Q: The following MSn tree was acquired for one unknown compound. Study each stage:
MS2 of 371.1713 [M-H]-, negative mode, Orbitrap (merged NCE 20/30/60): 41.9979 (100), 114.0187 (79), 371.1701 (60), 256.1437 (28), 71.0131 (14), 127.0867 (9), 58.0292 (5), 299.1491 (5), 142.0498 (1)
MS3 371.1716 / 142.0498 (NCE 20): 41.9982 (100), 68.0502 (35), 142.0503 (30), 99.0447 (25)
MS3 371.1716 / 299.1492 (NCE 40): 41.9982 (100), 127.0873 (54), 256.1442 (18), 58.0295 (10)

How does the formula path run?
C19H23N4O4-, minus C3H4O2 gives C16H19N4O2-
{"formula": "C19H24N4O4", "smiles": "O=C(O)CCNC(=O)N1CCN(C(=O)CCc2c[nH]c3ccccc23)CC1", "name": "N-({4-[3-(1H-indol-3-yl)propanoyl]piperazin-1-yl}carbonyl)-beta-alanine"}
